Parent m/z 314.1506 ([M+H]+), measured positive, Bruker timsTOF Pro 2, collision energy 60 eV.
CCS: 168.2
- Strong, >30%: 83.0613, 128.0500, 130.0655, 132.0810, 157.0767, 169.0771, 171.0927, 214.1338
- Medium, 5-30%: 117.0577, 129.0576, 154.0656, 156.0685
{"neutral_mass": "313.1426", "candidate_formulas": "C10H25ClN5O2P (-0.4 ppm), C17H19N3O3 (+2.2 ppm), C17H19F4N (-6.5 ppm); 35 CHNOPSFCl formulas within 10 ppm", "formula": "C17H19N3O3", "fragments": "214.1338 C13H16N3+, 171.0927 C11H11N2+, 157.0767 C10H9N2+, 130.0655 C9H8N+, 83.0613 C4H7N2+", "rdbe": "10", "smiles": "CC(C(=O)O)C(=O)N1CCN(c2cncc3ccccc23)CC1"}
